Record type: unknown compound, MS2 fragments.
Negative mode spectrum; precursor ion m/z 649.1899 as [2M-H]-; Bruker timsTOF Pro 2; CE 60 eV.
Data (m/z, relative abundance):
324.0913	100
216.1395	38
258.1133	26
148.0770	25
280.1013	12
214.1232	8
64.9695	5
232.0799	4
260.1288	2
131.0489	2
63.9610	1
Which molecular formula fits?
C15H19NO5S
Tentative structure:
O=C(CCc1ccc(C(=O)O)cc1)NCC1CCS(=O)(=O)C1
